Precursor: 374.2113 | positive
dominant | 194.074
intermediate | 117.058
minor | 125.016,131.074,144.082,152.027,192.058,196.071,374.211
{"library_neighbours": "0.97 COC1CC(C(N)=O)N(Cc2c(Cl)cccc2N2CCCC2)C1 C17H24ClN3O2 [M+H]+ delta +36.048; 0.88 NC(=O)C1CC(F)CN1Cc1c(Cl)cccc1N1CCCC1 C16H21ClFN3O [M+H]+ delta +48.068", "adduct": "[M+H]+", "neutral_mass": "373.2033", "formula": "C20H28ClN5", "rdbe": "9", "smiles": "CC(C)c1nc2n(n1)CC(NCc1c(Cl)cccc1N1CCCC1)CC2", "instrument": "Bruker timsTOF Pro 2", "collision_energy": "stepped 20/40/60 eV", "ccs": "187.4"}
